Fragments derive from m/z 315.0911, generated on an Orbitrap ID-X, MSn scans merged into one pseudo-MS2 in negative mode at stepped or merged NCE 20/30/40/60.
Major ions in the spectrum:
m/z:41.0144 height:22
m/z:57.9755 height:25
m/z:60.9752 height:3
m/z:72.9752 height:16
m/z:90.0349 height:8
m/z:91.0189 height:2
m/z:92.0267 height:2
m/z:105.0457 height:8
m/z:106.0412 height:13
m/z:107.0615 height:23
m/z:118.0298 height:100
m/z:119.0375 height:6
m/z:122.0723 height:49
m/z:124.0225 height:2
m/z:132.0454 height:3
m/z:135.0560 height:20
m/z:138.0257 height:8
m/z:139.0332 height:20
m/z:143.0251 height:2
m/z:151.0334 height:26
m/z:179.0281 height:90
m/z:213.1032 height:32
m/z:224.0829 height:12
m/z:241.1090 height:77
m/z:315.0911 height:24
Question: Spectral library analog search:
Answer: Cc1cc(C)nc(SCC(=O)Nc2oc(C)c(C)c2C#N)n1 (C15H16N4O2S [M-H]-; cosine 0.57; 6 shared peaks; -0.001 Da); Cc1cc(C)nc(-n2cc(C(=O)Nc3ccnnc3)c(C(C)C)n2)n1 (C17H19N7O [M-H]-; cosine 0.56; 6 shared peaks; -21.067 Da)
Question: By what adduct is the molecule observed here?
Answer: [M-H]-
Question: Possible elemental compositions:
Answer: C12H20ClF3N2S (-1.3 ppm), C11H21FO7S (-2.6 ppm), C15H16N4O2S (-3.2 ppm); 28 CHNOPSFCl formulas within 5 ppm
Question: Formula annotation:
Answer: C15H16N4O2S
Question: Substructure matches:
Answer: amide, phenol, thioether, benzene ring, pyrimidine
Question: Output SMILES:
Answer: Cc1cc(C)nc(SCC(=O)NN=Cc2cccc(O)c2)n1
Question: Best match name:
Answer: 2-[(4,6-dimethyl-2-pyrimidinyl)sulfanyl]-N'-(3-hydroxybenzylidene)acetohydrazide
